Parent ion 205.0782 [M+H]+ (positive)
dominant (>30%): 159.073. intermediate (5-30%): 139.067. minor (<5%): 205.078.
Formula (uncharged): C8H10F2N2O2. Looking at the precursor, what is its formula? C8H11F2N2O2+. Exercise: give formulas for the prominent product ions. 159.073 C7H9F2N2+; 139.067 C7H8FN2+. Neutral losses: CH2O2 (formic acid (or H2O + CO)) to 159.073. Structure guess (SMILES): Cc1cc(C(F)F)nn1C(C)C(=O)O. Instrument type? Orbitrap ID-X. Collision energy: 30% (normalized).
